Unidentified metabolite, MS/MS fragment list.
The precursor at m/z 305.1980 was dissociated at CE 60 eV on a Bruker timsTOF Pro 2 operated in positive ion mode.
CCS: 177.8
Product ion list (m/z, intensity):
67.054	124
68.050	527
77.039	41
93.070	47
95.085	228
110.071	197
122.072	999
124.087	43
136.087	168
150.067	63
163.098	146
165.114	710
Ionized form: [M+H]+. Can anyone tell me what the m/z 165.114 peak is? C8H13N4+. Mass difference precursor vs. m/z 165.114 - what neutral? C8H12O2. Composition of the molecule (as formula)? C16H24N4O2. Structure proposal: O=C(C(O)C1CCCCC1)N1CCn2c(nnc2C2CC2)C1.
